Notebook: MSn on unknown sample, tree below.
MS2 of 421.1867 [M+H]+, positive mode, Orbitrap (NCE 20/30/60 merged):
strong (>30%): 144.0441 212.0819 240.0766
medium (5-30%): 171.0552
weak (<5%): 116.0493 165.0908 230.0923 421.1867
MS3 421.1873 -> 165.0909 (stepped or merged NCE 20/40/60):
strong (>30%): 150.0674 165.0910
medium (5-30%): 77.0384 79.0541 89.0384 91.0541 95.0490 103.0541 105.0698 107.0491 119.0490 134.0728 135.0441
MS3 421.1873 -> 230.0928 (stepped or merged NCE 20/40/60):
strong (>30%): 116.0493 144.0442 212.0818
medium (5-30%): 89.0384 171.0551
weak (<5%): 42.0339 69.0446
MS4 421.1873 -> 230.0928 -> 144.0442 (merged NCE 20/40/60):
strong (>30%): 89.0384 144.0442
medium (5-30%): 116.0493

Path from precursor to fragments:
C23H25N4O4+ -(C13H12N4O2)-> C10H13O2+
Formula: C23H24N4O4
Smiles: COc1ccc(CCNC(=O)Cn2c(-c3nnc(C)o3)cc3ccccc32)cc1OC
